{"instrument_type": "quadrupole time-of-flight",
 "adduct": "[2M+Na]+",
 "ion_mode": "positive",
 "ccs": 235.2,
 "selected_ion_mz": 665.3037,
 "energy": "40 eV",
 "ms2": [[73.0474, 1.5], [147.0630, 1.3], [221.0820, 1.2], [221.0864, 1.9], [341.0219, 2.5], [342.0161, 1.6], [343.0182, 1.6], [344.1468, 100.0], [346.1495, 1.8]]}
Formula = C17H23NO5
Rdbe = 7
Name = 2-{3-methyl-4-[2-(oxan-4-yl)propanamido]phenoxy}acetic acid
Smiles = Cc1cc(OCC(=O)O)ccc1NC(=O)C(C)C1CCOCC1
